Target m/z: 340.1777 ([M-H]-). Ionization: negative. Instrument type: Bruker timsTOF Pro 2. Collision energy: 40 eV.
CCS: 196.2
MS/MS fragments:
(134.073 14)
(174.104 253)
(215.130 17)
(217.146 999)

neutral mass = 341.1852
formula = C18H23N5O2
smiles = Cc1cc(CC(=O)N2CC(c3nc(C4CC4)n[nH]3)C(C3CC3)C2)no1
